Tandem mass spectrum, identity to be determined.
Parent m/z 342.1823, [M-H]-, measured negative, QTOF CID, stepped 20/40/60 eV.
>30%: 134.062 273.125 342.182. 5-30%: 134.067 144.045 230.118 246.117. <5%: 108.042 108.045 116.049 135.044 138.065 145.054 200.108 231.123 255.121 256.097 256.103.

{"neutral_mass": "343.1896", "fragments": "230.118 C14H16NO2-, 200.108 C13H14NO-, 144.045 C9H6NO-, 134.062 C8H8NO-", "formula": "C19H25N3O3", "rdbe": "9", "smiles": "Cc1ccccc1C(=O)NC(c1nc(C(C)C)no1)C1CCOCC1"}
